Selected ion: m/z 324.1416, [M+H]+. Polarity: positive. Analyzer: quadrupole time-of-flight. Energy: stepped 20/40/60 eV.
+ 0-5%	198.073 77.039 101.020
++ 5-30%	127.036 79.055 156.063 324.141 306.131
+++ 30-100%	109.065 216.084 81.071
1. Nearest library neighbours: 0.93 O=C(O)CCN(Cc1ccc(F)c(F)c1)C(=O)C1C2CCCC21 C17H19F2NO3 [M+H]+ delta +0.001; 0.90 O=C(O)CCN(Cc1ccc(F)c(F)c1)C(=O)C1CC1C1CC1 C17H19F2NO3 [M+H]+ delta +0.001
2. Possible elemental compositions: C17H19F2NO3 (+3.2 ppm), C15H16F3N5 (-4.5 ppm), C12H18ClN9 (-9.4 ppm); 36 CHNOPSFCl formulas within 10 ppm
3. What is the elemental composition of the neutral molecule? C17H19F2NO3
4. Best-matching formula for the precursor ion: C17H20F2NO3+
5. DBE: 8
6. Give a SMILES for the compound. c1ccc(CN(CCC(=O)O)C(=O)C2C3CCCC32)c(F)c1F
